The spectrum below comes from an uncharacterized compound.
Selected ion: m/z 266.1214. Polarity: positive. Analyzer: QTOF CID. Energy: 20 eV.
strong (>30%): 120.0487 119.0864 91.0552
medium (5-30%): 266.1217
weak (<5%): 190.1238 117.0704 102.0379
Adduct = [M+H]+
Fragments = 120.0487 C4H10NOS+; 119.0864 C9H11+; 91.0552 C7H7+
Formula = C14H19NO2S
Groups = amide; benzene ring
Smiles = CCC(C(=O)N1CCS(=O)CC1)c1ccccc1
